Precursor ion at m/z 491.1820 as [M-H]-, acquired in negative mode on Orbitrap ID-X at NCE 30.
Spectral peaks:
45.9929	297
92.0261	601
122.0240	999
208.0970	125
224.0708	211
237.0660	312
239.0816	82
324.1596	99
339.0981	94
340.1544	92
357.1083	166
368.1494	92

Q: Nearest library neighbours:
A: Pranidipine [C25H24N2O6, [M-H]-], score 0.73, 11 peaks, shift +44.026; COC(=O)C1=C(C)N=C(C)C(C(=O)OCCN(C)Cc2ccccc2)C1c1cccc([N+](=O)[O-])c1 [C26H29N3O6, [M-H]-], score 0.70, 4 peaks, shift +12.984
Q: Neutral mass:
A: 492.1897
Q: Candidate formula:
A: C27H28N2O7
Q: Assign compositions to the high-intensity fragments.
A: 357.1083 C18H17N2O6-, 339.0981 C18H15N2O5-, 324.1596 C20H22NO3-, 237.0660 C14H9N2O2-, 208.0970 C11H14NO3-, 122.0240 C6H4NO2-, 92.0261 C6H4O-, 45.9929 NO2-
Q: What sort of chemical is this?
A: Pyridines and derivatives / Hydropyridines
Q: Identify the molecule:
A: cilnidipine
Q: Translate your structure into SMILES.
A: O(C)CCOC(=O)C1=C(C)NC(C)=C(C(=O)OCC=Cc2ccccc2)C1c1cccc([N+](=O)[O-])c1
